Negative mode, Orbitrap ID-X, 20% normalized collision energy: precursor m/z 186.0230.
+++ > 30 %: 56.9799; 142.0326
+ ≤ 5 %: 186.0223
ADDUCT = [M-H]-
PRECURSOR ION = C7H8NO3S-
FORMULA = C7H9NO3S
RDBE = 4
GROUPS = carboxylic acid; methoxy; thiazole
SMILES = COC(C)c1ncc(C(=O)O)s1
NAME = 2-(1-methoxyethyl)-1,3-thiazole-5-carboxylic acid
